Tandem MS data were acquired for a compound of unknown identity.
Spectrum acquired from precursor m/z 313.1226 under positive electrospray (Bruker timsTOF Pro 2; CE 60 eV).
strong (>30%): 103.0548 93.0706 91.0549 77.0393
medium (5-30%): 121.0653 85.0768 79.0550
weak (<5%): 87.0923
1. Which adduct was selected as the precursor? [M+H]+
2. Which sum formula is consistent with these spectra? C14H20N2O4S
3. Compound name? 2-(4-methanesulfonylpiperazin-1-yl)-2-(2-methylphenyl)acetic acid
4. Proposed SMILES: C(=O)(O)C(c1ccccc1C)N1CCN(S(C)(=O)=O)CC1
